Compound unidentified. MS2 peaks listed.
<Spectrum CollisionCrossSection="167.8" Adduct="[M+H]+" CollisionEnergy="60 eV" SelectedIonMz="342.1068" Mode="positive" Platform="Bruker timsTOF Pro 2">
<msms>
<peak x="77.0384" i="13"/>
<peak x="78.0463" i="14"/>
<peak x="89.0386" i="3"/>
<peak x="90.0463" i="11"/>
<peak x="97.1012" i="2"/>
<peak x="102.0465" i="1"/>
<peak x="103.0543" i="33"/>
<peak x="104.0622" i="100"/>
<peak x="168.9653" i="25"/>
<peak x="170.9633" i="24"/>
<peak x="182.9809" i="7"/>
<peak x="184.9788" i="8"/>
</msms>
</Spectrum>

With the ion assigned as [M+H]+, the free molecule has mass 342.1068 - 1.0073 = 341.0995.
Allowing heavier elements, C16H24BrNO2 fits at +1.4 ppm (RDBE 5).
The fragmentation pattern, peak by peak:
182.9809 C8H8Br+, loss of C8H17NO2
168.9653 C7H6Br+, loss of C9H19NO2
104.0622 C8H8+, loss of C8H17BrNO2
103.0543 C8H7+, loss of C8H18BrNO2
90.0463 C7H6+, loss of C9H19BrNO2
78.0463 C6H6+, loss of C10H19BrNO2
77.0384 C6H5+, loss of C10H20BrNO2; phenyl
Product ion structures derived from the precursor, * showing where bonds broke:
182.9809 *CCc1ccccc1Br
168.9653 *Cc1ccccc1Br
104.0622 *CCc1ccccc1*
103.0543 *CCc1ccccc1*
Top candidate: 3-(2-bromophenyl)-N-(1-hydroxy-4,4-dimethylpentan-2-yl)propanamide, C16H24BrNO2, SMILES CC(C)(C)CC(CO)NC(=O)CCc1ccccc1Br
